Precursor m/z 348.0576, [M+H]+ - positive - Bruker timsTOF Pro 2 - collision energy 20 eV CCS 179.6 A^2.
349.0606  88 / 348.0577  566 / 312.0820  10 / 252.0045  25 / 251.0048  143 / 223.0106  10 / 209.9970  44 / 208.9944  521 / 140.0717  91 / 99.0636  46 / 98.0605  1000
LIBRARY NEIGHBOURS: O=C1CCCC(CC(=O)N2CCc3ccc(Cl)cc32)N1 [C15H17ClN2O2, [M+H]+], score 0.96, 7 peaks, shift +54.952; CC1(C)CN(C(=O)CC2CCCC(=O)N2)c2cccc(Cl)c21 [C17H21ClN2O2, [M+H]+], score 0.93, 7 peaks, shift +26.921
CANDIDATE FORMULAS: C24H10ClN (+0.4 ppm), C16H14ClN3O2S (+2.3 ppm), C12H10N7O4P (-8.3 ppm); 107 CHNOPSFCl formulas within 10 ppm
FORMULA: C16H14ClN3O2S
PRECURSOR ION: C16H15ClN3O2S+
FRAGMENTS: 251.0048 C11H8ClN2OS+, 208.9944 C9H6ClN2S+, 98.0605 C5H8NO+
GROUPS: lactam, benzene ring, thiophene, aryl chloride
SMILES: c1cccc2sc(-c3noc(CC4CCCC(=O)N4)n3)c(Cl)c12
